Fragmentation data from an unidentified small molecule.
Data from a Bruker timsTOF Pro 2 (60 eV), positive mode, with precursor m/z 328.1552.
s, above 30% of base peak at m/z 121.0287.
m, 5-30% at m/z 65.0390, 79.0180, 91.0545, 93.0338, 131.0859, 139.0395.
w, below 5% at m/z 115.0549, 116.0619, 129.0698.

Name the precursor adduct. [M+H]+
If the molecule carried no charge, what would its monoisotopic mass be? 327.1471
Which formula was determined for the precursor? C19H22NO4+
Annotated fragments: 139.0395 C7H7O3+; 121.0287 C7H5O2+; 79.0180 C5H3O+
Write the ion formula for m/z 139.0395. C7H7O3+
To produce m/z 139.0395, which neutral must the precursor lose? C12H15NO
Telltale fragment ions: 91.0545 = benzyl/tropylium
Proposed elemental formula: C19H21NO4
Ring/double-bond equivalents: 10
Which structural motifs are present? carboxylic acid, amide, benzene ring, furan
SMILES: Cc1oc(CN(C)C(=O)Cc2ccc3c(c2)CCC3)cc1C(=O)O
